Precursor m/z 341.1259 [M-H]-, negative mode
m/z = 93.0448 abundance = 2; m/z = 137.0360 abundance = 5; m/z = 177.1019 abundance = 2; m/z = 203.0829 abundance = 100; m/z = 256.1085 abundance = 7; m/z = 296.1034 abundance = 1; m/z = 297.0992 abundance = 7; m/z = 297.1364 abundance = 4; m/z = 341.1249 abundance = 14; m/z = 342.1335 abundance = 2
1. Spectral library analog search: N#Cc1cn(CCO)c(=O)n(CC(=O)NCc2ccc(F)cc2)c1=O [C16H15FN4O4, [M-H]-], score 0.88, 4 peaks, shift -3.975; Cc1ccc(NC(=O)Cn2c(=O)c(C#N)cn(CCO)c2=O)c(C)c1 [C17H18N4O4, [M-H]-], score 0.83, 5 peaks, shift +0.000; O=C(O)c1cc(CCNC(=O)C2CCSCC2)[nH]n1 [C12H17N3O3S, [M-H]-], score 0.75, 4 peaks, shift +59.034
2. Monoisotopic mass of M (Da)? 342.1328
3. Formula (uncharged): C17H18N4O4
4. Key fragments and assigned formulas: 297.0992 C15H13N4O3-, 256.1085 C14H14N3O2-, 137.0360 C6H5N2O2-
5. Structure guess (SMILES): CCc1ccccc1NC(=O)Cn1c(=O)c(C#N)cn(CCO)c1=O
6. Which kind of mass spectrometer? Bruker timsTOF Pro 2
7. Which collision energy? 20/40/60 eV combined
8. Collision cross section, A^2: 184.4
